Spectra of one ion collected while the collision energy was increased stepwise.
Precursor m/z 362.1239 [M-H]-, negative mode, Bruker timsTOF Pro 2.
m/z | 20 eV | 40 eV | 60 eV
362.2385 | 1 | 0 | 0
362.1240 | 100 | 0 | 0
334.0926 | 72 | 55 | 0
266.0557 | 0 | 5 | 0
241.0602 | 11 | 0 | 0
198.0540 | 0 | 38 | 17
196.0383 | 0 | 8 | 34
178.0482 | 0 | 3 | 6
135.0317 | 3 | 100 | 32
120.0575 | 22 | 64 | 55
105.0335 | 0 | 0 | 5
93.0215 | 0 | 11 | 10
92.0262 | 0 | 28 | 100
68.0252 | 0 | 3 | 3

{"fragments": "334.0926 C15H11F3N5O-; 241.0602 C11H8F3N2O-; 198.0540 C10H7F3N-; 196.0383 C10H5F3N-; 135.0317 C5H3N4O-", "formula": "C17H16F3N5O", "smiles": "Cn1c(C(=O)NC2(c3nnc[nH]3)CCC2)cc2cc(C(F)(F)F)ccc21"}
